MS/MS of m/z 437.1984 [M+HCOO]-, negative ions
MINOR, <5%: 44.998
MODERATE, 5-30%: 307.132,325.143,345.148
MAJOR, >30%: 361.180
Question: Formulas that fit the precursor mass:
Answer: C22H29FO5 (+0.8 ppm), C19H34Cl2N2O2 (+1.2 ppm), C17H32F4O3S (-1.6 ppm), C17H29F5O4 (+4.1 ppm); 38 CHNOPSFCl formulas within 5 ppm
Question: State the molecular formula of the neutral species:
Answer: C22H29FO5
Question: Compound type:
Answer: Lipids and lipid-like molecules > Steroids and steroid derivatives > Hydroxysteroids
Question: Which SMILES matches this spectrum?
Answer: CC1CC2C3CCC4=CC(=O)C=CC4(C)C3(F)C(O)CC2(C)C1(O)C(=O)CO
Question: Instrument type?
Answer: Orbitrap ID-X
Question: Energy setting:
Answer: NCE 30
